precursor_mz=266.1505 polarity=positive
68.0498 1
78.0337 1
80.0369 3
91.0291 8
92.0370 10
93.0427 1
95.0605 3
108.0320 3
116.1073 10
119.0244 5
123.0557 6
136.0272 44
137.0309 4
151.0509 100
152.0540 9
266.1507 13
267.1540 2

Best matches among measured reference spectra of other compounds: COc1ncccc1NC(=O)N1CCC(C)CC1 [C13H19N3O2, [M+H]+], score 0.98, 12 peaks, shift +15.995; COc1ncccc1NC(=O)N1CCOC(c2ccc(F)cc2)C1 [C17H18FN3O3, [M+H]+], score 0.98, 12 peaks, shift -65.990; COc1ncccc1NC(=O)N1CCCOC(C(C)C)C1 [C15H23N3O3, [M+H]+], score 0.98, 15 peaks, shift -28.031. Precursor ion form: [M+H]+. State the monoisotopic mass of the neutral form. 265.1426. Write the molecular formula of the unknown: C13H19N3O3. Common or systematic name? 2-ethyl-N-(2-methoxypyridin-3-yl)morpholine-4-carboxamide. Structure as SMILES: CCC1CN(C(=O)Nc2cccnc2OC)CCO1. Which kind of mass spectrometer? Bruker timsTOF Pro 2. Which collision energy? 20/40/60 eV combined. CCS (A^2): 166.3.
